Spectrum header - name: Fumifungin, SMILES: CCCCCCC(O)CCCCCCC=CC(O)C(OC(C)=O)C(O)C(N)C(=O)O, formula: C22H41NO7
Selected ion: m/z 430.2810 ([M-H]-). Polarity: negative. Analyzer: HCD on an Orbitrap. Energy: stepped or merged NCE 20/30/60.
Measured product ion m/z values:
S [over 30%] | 74.024,116.035,430.279
M [5 to 30%] | 58.029,98.024,140.035
W [up to 5%] | 41.998,70.030,71.014,72.045
